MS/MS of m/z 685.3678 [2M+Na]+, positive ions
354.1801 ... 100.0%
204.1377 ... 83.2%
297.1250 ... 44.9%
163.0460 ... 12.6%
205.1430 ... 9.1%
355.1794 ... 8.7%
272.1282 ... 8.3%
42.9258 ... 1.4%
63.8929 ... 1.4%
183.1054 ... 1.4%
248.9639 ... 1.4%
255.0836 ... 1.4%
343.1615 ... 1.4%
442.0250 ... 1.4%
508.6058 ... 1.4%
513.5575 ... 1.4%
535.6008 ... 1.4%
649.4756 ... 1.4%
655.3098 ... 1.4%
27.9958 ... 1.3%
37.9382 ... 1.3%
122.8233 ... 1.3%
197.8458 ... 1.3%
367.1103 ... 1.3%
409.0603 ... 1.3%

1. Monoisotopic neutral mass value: 331.1896
2. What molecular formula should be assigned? C18H25N3O3
3. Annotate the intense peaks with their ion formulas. 204.1377 C13H18NO+
4. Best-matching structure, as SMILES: CC1COC(c2ccccc2)C(C)N1CC(=O)NC(=O)NC1CC1
5. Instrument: Bruker timsTOF Pro 2
6. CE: stepped 20/40/60 eV
7. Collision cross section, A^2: 280.6
